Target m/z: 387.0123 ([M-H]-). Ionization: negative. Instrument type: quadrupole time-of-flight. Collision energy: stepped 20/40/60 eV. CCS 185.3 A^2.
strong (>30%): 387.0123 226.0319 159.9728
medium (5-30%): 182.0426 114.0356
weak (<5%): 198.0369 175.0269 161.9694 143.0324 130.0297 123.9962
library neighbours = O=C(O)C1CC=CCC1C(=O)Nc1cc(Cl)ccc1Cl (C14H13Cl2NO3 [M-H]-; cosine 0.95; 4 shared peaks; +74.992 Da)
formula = C16H12Cl2F2N2O3
fragments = 226.0319 C10H6F2NO3-; 182.0426 C9H6F2NO-; 159.9728 C6H4Cl2N-; 123.9962 C6H3ClN-
smiles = O=C(CNC(=O)c1ccc(OC(F)F)cc1)Nc1cc(Cl)ccc1Cl
name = N-(2,5-dichlorophenyl)-2-{[4-(difluoromethoxy)phenyl]formamido}acetamide
